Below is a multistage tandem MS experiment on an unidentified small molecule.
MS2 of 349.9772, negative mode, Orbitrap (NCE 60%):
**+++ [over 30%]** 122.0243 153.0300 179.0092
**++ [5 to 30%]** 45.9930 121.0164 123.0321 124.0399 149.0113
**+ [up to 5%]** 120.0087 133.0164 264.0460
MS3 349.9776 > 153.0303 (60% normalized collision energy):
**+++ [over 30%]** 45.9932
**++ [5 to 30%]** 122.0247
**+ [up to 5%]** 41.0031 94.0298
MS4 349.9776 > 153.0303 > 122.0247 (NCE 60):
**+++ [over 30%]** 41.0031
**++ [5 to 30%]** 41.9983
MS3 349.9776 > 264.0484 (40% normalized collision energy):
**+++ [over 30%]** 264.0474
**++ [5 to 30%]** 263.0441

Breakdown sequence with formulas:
C13H9BrN3O4- -(C7H4BrNO)-> C6H5N2O3- -(HNO)-> C6H4NO2-
ADDUCT: [M-H]-
FORMULA: C13H10BrN3O4
SMILES: O=C(Nc1ccc([N+](=O)[O-])cc1O)Nc1ccccc1Br
